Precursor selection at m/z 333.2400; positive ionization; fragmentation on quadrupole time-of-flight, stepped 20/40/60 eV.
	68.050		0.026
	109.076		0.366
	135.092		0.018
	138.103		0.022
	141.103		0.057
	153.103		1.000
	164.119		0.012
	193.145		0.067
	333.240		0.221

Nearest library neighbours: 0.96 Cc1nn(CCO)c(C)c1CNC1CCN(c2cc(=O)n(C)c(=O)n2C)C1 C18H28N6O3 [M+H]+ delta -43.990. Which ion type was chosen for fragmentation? [M+H]+. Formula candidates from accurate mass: C17H28N6O (+0.8 ppm), C19H37ClS (+6.8 ppm), C17H33FN2OS (+8.9 ppm); 14 CHNOPSFCl formulas within 10 ppm. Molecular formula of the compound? C17H28N6O. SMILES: C1C(NCc2c(C)nn(CCO)c2C)CCc2nc(C(C)C)nn21.
